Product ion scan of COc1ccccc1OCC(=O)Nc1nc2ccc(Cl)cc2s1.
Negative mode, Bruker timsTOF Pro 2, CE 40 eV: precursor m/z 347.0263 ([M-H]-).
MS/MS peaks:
strong (>30%): 108.022 181.971 182.979
medium (5-30%): 123.045 167.968 273.998
weak (<5%): 183.962
Collision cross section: 181.4
